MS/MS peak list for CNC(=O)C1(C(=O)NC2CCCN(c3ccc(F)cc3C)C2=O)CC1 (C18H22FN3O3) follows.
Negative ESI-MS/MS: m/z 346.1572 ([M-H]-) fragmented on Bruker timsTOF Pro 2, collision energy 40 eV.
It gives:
productMz = { 84.0453, 98.0613, 124.0571, 124.0771, 134.0410, 150.0728, 152.0709, 186.0734, 191.0997, 219.0569, 271.1250, 289.1348 };
rel_int = { 13, 22, 100, 90, 34, 27, 28, 23, 47, 20, 14, 13 };
annotation = ["C4H6NO-", "C5H8NO-", "C7H7FN-", "C7H10NO-", "C8H5FN-", "C9H9FN-", "C8H10NO2-", "C12H9FN-", "C11H12FN2-", "", "C16H16FN2O-", "C16H18FN2O2-"]
Ion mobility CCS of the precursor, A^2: 185.2
